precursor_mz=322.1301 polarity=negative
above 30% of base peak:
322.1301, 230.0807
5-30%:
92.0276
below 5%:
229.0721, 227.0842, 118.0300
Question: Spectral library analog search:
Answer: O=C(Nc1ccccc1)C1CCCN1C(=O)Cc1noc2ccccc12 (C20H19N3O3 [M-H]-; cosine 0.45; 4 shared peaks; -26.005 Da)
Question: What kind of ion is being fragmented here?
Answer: [M-H]-
Question: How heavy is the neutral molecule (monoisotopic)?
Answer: 323.1382
Question: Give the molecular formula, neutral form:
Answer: C17H17N5O2
Question: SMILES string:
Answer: Cc1nc(NC(=O)c2cccc(OCc3cccnc3)c2)nn1C
Question: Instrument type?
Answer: Bruker timsTOF Pro 2
Question: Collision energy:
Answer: 20/40/60 eV combined
Question: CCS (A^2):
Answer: 191.6
